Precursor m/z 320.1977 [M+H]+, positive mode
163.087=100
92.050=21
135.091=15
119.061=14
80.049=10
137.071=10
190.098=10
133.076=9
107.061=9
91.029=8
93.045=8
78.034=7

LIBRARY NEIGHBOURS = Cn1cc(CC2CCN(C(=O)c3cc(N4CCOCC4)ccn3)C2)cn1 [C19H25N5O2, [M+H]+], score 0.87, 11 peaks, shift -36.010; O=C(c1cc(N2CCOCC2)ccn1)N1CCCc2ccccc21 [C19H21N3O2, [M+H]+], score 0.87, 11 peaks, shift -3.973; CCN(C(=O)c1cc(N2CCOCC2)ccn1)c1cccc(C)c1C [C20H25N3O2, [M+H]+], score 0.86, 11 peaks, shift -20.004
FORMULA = C17H25N3O3
RDBE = 7
SMILES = CC1(CNC(=O)c2cc(N3CCOCC3)ccn2)CCCCO1
NAME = N-[(2-methyloxan-2-yl)methyl]-4-(morpholin-4-yl)pyridine-2-carboxamide
INSTRUMENT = Bruker timsTOF Pro 2
COLLISION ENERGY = 60 eV
CCS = 181.9
